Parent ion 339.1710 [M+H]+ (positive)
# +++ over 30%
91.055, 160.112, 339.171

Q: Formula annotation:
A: C20H22N2O3
Q: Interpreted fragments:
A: 160.112 C11H14N+; 91.055 C7H7+
Q: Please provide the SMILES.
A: c1cc(C(=O)O)ccc1CNC(=O)C1CCCN1Cc1ccccc1
Q: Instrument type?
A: Bruker timsTOF Pro 2
Q: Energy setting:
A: stepped 20/40/60 eV
Q: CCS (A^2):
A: 185.9
